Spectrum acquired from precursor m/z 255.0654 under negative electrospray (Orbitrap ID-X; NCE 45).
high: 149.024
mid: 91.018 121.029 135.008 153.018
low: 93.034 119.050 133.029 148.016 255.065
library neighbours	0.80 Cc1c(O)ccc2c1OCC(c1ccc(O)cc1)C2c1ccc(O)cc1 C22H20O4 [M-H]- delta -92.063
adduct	[M-H]-
formula	C15H12O4
np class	Shikimates and Phenylpropanoids; Isoflavonoids; Isoflavanones
smiles	O=C1c2ccc(O)cc2OCC1c1ccc(O)cc1
name	s-dihydrodaidzein
reported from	Pericopsis mooniana, Glycyrrhiza uralensis
